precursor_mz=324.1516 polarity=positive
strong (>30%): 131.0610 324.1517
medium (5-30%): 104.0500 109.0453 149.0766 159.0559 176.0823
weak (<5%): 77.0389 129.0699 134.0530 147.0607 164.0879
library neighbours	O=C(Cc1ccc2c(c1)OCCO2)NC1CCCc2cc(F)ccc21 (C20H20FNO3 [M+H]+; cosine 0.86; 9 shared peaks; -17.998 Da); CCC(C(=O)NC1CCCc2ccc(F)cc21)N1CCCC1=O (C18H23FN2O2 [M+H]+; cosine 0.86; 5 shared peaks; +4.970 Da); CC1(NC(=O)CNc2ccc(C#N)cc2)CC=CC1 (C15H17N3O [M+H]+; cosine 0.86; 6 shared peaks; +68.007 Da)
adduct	[M+H]+
candidate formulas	C8H21ClF3N7O (-1.5 ppm), C11H20ClF2N7 (+2.0 ppm), C19H18FN3O (+2.9 ppm), C14H24F2NO3P (-5.8 ppm); 36 CHNOPSFCl formulas within 10 ppm
formula	C19H18FN3O
rdbe	12
smiles	O=C(Cc1c[nH]c2ncccc12)NC1CCCc2ccc(F)cc21
instrument	Bruker timsTOF Pro 2
collision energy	stepped 20/40/60 eV
ccs	179.8
